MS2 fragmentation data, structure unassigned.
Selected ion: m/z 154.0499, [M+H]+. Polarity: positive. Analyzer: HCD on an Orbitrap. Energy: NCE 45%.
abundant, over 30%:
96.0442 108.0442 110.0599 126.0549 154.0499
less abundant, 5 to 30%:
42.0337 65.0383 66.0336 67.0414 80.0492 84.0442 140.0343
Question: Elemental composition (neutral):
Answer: C7H7NO3
Question: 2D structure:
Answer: Cn1ccc(C(=O)O)cc1=O
